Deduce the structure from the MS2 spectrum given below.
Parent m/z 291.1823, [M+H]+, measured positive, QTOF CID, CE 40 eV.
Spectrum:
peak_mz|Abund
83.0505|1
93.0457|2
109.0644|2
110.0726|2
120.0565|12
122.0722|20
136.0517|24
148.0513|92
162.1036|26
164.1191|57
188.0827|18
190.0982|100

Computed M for [M+H]+: 291.1823 - 1.0073 = 290.1750
10 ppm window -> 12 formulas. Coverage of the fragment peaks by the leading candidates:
C12H23FN4O3 -1.4 ppm, 100%
C15H22N4O2 +2.6 ppm, 100%
C13H27N2O3P -3.1 ppm, 100%
C14H27ClN2O2 -3.7 ppm, 99%
Fragment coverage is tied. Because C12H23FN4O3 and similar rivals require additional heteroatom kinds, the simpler C15H22N4O2 is chosen (+2.6 ppm; RDBE 7).
Interpreting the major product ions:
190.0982 C10H12N3O+, loss of C5H11NO
188.0827 C10H10N3O+, loss of C5H13NO
164.1191 C9H14N3+, loss of C6H9NO2
162.1036 C9H12N3+, loss of C6H11NO2
148.0513 C7H6N3O+, loss of C8H17NO
136.0517 C6H6N3O+, loss of C9H17NO
122.0722 C6H8N3+, loss of C9H15NO2
Which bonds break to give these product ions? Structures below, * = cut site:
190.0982 *C(=O)Nc1cccnc1N1CCCC1
188.0827 *C(=O)Nc1cccnc1N1CCCC1
164.1191 *Nc1cccnc1N1CCCC1
162.1036 *Nc1cccnc1N1CCCC1
Spectrum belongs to 3-[(oxolan-2-yl)methyl]-1-[2-(pyrrolidin-1-yl)pyridin-3-yl]urea (C15H22N4O2); structure given as C1CCCN1c1ncccc1NC(=O)NCC1CCCO1.
